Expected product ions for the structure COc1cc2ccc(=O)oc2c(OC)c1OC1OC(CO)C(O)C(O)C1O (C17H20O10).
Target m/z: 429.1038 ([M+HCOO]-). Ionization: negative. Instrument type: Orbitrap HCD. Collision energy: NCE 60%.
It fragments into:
190.998[100] | 206.021[91] | 44.998[56] | 163.003[8]
221.045[4]
